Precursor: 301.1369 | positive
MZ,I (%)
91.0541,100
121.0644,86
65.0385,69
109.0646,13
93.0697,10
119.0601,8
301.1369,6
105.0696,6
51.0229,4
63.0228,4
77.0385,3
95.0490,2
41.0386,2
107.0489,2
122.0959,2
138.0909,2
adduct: [M+H]+
formula: C17H20N2OS
precursor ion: C17H21N2OS+
fragments: 121.0644 C8H9O+, 109.0646 C7H9O+, 105.0696 C8H9+, 93.0697 C7H9+, 91.0541 C7H7+, 65.0385 C5H5+, 63.0228 C5H3+
rdbe: 9
smiles: COc1ccccc1CNC(=S)NCCc1ccccc1
instrument: Orbitrap ID-X, MSn scans merged into one pseudo-MS2
collision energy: NCE 20/30/40/60 merged
